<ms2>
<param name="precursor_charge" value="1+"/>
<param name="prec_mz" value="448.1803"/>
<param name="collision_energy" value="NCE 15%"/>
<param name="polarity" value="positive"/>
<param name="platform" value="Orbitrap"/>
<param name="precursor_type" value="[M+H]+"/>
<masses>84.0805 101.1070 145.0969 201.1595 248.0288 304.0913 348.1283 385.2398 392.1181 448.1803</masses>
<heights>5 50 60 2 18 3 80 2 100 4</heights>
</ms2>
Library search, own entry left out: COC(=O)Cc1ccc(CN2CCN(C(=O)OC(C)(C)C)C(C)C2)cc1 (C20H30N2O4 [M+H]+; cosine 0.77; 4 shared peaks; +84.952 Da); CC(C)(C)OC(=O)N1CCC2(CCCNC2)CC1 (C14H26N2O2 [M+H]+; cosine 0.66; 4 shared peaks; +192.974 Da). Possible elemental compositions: C24H31ClNO3P (0.0 ppm), C22H27FN3O4P (+1.6 ppm), C21H26FN5O3S (-2.3 ppm); 88 CHNOPSFCl formulas within 5 ppm. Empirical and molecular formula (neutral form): C21H26FN5O3S. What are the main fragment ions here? 248.0288 C11H7FN3OS+; 145.0969 C6H13N2O2+; 101.1070 C5H13N2+; 84.0805 C5H10N+. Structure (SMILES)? CC(C)(C)OC(=O)NC1CCN(C(c2cccc(F)c2)c2sc3ncnn3c2O)CC1.
